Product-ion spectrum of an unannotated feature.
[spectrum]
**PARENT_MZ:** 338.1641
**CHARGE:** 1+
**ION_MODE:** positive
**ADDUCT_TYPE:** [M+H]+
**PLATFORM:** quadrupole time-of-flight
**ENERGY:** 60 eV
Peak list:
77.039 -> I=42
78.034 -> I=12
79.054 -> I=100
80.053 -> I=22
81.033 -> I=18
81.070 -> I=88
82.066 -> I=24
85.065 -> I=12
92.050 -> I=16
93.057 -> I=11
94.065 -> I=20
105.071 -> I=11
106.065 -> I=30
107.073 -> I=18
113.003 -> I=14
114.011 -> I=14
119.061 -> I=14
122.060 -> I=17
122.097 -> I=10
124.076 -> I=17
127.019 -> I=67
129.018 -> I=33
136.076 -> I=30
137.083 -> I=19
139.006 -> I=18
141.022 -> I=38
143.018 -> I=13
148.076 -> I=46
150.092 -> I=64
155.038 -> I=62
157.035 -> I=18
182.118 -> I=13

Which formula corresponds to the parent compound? C17H24ClN3O2. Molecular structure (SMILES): N1(c2ccncc2Cl)CCN(C(=O)C2(CCOC)CCC2)CC1.
